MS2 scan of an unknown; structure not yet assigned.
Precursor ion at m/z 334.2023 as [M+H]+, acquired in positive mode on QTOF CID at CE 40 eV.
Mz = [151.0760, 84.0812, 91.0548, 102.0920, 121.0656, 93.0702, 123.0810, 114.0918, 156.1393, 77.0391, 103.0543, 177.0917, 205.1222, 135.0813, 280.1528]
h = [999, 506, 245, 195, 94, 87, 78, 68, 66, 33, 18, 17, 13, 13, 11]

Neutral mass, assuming [M+H]+: 334.2023 - 1.0073 = 333.1950 Da.
A 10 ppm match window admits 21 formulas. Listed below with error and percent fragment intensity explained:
C12H27N7O2S +1.0 ppm, 98%
C19H27NO4 +3.0 ppm, 100%
C17H24FN5O -4.4 ppm, 100%
C13H28N5O3P +6.1 ppm, 98%
C12H24FN7O3 +7.7 ppm, 98%
Tie-break: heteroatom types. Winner C19H27NO4 (+3.0 ppm, RDBE 7); runner-up C17H24FN5O needs more element kinds.
Fragment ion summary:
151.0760 C9H11O2+, loss of C10H17NO2
123.0810 C8H11O+, loss of C11H17NO3
121.0656 C8H9O+, loss of C11H19NO3
102.0920 C5H12NO+, loss of C14H16O3
93.0702 C7H9+, loss of C12H19NO4
91.0548 C7H7+, loss of C12H21NO4; benzyl/tropylium
84.0812 C5H10N+, loss of C14H18O4; tetrahydropyridinium (piperidine type)
Fragment-to-structure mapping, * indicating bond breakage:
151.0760 *Cc1c(OC)cccc1OC
102.0920 *OC1CCCN(*)C1
84.0812 *C1CCCN(*)C1
Structure: COc1cccc(OC)c1CC(=O)N1CCCC(OCC2CC2)C1 (C19H27NO4).
